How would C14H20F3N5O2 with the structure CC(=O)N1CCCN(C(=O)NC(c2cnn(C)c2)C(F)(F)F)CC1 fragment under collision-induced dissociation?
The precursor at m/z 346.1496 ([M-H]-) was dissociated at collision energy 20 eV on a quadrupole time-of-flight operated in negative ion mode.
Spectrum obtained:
strong (>30%): 141.1030 346.1497
medium (5-30%): 184.0331 204.0388 249.1366 276.1469
weak (<5%): 161.1090 304.1388 326.1434
Collision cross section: 174.8
